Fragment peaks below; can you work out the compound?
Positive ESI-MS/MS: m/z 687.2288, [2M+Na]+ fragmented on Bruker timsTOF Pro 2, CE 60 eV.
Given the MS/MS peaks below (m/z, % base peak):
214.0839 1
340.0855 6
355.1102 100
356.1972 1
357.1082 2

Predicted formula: C17H20N2O3S. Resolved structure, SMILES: COc1ccc(OC)c(C2CCCN2C(=O)c2csc(C)n2)c1.
